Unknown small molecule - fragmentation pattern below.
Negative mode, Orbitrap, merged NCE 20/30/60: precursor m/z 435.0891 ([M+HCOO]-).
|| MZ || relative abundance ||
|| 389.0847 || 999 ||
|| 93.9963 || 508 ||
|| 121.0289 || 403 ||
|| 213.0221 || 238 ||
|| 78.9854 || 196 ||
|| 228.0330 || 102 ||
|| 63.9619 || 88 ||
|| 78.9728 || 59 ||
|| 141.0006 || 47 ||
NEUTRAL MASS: 390.0919
PRECURSOR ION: C16H23N2O8S2-
FRAGMENTS: 228.0330 C9H10NO4S-; 213.0221 C9H9O4S-; 121.0289 C7H5O2-; 93.9963 CH4NO2S-; 78.9854 CH3O2S-
FORMULA: C15H22N2O6S2
RDBE: 6
GROUPS: ester; sulfonamide; benzene ring; piperidine
SMILES: CCOC(=O)c1cccc(S(=O)(=O)N2CCCC(NS(C)(=O)=O)C2)c1
